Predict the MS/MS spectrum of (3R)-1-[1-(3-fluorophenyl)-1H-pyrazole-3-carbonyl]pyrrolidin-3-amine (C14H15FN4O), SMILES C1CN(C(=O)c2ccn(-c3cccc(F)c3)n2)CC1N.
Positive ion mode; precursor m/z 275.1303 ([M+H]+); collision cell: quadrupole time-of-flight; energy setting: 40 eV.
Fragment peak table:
134.041  0.14
141.046  0.04
160.044  0.05 [C9H5FN2+]
161.052  0.02 [C9H6FN2+]
189.046  1.00 [C10H6FN2O+]
